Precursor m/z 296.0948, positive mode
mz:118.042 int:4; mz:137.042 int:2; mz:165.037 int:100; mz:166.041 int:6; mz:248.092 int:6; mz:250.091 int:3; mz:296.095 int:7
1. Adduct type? [M+H]+
2. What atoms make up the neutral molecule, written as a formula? C14H17NO4S
3. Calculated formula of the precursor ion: C14H18NO4S+
4. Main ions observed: 248.092 C13H14NO4+, 165.037 C9H9OS+, 118.042 C8H6O+
5. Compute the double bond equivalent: 7
6. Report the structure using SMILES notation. CSCc1ccc(C(=O)N2CCOC(C(=O)O)C2)cc1
7. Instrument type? Bruker timsTOF Pro 2
8. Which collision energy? 20 eV
9. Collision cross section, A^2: 168.0
